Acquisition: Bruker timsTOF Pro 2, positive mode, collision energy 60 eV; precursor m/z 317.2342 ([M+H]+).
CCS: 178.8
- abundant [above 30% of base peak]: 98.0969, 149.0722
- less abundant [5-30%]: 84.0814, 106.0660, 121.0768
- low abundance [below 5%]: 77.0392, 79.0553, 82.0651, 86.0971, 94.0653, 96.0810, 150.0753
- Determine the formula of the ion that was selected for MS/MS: C18H29N4O+
- Which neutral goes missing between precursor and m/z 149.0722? C10H20N2
- What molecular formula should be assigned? C18H28N4O
- IHD? 7
- What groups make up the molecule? tertiary amine, urea, pyridine, piperidine, pyrrolidine
- Deduced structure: Cc1ccc(NC(=O)N2CCC(CN3CCCCC3)C2)c(C)n1
